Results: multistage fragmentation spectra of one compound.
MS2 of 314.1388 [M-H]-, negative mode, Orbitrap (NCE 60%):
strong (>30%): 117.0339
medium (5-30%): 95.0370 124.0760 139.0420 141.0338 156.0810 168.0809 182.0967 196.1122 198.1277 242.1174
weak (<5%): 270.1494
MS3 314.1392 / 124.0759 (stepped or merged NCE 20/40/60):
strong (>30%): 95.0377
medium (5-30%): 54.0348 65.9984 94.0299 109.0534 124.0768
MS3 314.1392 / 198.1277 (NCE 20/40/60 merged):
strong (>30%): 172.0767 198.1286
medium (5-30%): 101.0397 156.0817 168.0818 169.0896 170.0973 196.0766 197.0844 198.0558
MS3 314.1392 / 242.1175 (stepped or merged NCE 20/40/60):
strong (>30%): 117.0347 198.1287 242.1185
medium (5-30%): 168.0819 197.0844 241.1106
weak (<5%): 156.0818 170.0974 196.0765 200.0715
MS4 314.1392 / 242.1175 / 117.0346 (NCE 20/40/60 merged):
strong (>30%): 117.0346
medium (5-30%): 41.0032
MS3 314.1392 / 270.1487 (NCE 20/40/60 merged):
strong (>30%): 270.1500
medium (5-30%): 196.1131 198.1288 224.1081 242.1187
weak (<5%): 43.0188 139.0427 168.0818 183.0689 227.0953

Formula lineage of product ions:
C18H20NO4-, minus C4H4O4 gives C14H16N-
C18H20NO4-, minus C3H4O2 gives C15H16NO2-
C18H20NO4-, minus CO2 gives C17H20NO2-
Question: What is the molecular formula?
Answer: C18H21NO4
Question: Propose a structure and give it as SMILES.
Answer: CCCn1c(C)c(C(=O)OCC)c(O)c(-c2ccccc2)c1=O
